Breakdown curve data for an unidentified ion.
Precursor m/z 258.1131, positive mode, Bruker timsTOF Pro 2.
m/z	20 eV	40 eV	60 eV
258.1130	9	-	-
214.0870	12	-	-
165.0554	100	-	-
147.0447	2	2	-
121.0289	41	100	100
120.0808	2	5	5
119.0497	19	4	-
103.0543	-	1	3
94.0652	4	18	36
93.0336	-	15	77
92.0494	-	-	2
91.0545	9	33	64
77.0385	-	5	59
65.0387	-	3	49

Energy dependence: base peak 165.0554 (C9H9O3+) at low CE -> 121.0289 (C7H5O2+) at high CE.
Selected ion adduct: [M+H]+. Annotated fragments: 214.0870 C13H12NO2+; 165.0554 C9H9O3+; 121.0289 C7H5O2+; 119.0497 C8H7O+; 94.0652 C6H8N+; 93.0336 C6H5O+; 91.0545 C7H7+; 77.0385 C6H5+. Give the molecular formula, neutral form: C15H15NO3. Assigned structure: O=C(Nc1ccccc1)c1ccccc1OCCO.
